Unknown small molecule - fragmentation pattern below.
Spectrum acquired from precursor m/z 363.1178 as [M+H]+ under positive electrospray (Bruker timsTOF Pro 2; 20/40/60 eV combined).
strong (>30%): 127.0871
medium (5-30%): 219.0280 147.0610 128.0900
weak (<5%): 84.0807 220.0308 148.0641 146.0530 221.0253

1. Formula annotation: C18H19FN2O3S
2. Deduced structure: C1(=O)OCCN1CCCNC(=O)c1cc(C)c(-c2ccc(F)cc2)s1
